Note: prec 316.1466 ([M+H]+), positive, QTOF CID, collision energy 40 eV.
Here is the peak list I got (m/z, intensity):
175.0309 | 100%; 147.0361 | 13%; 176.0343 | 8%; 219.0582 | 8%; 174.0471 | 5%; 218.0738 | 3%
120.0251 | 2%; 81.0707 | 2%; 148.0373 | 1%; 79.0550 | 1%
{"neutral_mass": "315.1383", "formula": "C17H18FN3O2", "smiles": "O=C(c1cc2nccnc2cc1F)N1CCOC2CCCCC21"}
